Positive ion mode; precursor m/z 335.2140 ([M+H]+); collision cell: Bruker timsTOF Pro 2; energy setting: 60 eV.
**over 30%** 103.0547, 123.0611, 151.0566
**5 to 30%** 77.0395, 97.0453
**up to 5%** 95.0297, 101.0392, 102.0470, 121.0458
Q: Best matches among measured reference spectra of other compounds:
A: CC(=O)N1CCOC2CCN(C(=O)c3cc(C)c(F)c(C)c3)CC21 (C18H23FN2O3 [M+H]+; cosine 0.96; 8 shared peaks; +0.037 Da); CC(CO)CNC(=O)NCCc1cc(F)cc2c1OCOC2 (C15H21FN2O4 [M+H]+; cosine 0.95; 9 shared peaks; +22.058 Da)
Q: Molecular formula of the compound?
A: C19H27FN2O2
Q: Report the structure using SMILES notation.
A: Cc1cc(C(=O)N2CCC(C3CC(N)CCO3)CC2)cc(C)c1F
Q: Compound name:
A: 2-[1-(4-fluoro-3,5-dimethylbenzoyl)piperidin-4-yl]oxan-4-amine
